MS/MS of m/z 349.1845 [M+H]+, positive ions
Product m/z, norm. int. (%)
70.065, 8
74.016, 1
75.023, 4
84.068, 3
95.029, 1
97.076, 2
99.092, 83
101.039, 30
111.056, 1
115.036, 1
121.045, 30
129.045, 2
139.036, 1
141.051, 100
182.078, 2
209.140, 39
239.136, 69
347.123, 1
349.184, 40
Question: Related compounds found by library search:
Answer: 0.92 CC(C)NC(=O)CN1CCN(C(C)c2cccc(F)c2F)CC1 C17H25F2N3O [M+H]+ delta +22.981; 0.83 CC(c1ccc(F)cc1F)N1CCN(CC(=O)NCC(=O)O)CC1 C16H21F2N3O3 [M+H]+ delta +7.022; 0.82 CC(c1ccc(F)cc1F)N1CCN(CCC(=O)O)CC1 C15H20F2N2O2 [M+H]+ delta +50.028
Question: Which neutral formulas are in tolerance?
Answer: C10H21FN10O3 (-2.8 ppm), C18H22F2N4O (+3.0 ppm), C15H26F2N4OS (-6.6 ppm), C10H24N10O2S (-9.2 ppm); 42 CHNOPSFCl formulas within 10 ppm
Question: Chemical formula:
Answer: C18H22F2N4O
Question: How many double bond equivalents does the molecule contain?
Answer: 9
Question: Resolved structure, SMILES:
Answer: CC(c1ccc(F)cc1F)N1CCN(Cc2nnc(C3CC3)o2)CC1
Question: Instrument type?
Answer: Bruker timsTOF Pro 2
Question: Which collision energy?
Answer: stepped 20/40/60 eV
Question: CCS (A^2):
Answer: 179.6
